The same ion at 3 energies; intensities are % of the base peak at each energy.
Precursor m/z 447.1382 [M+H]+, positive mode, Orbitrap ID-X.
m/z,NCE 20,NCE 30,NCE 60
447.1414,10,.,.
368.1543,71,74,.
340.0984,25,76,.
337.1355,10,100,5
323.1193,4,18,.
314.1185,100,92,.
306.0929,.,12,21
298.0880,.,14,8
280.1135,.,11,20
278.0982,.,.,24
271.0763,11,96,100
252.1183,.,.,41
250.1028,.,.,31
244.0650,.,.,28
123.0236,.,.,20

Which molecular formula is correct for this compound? C22H23FN2O5S. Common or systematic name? Nesbuvir. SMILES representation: CNC(=O)c1c(-c2ccc(F)cc2)oc2cc(N(CCO)S(C)(=O)=O)c(C3CC3)cc12.
